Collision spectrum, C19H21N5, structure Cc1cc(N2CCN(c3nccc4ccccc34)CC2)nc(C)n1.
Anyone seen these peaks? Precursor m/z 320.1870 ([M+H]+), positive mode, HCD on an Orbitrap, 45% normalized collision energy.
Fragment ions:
134.0717 : 1.000 <C7H8N3+>
44.0496 : 0.159 <C2H6N+>
120.0812 : 0.122
320.1889 : 0.053 <C19H22N5+>
144.0813 : 0.052
187.1238 : 0.040 <C12H15N2+>
158.0969 : 0.031
161.0828 : 0.026 <C8H9N4+>
172.1130 : 0.021
82.0652 : 0.020
